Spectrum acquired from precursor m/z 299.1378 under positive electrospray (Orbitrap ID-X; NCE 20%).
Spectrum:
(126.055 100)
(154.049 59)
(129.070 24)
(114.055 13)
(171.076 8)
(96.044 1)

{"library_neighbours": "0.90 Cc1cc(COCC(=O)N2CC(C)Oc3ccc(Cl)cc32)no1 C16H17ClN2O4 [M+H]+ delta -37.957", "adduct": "[M+H]+", "formula": "C17H18N2O3", "rdbe": "10", "smiles": "Cc1cc(COCC(=O)N2C3CCC2c2ccccc23)no1"}
